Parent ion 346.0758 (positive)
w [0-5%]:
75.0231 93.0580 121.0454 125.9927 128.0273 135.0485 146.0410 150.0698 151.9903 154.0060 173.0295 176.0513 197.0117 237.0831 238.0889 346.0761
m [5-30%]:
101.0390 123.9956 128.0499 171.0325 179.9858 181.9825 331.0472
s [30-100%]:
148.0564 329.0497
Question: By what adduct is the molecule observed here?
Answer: [M+H]+
Question: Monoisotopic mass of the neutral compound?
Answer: 345.0680
Question: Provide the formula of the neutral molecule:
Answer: C17H13ClFN3O2
Question: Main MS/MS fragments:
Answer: 329.0497 C17H11ClFN2O2+, 179.9858 C8H3ClNO2+, 148.0564 C9H7FN+
Question: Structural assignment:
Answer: NC(=O)c1cc(NC(=O)Cc2c[nH]c3cc(F)ccc23)ccc1Cl
Question: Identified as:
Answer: 2-chloro-5-[2-(6-fluoro-1H-indol-3-yl)acetamido]benzamide
Question: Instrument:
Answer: Bruker timsTOF Pro 2
Question: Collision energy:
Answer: 20/40/60 eV combined
Question: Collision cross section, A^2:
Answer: 184.1
